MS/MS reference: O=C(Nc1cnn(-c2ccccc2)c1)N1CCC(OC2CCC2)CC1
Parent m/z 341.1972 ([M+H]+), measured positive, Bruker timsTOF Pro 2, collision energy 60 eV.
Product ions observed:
77.038[32]
84.081[17]
89.039[5]
102.034[19]
104.050[34]
114.033[3]
116.050[45]
130.029[5]
130.065[3]
131.061[100]
132.045[11]
140.050[6]
141.045[11]
142.053[5]
143.061[58]
157.064[3]
158.070[25]
159.056[14]
168.056[30]
186.067[58]
CCS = 196.1
